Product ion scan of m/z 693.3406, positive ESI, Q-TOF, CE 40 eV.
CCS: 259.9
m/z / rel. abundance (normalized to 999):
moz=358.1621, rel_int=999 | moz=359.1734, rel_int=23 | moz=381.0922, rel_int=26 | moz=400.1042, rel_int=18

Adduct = [2M+Na]+
Formula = C19H21N5O
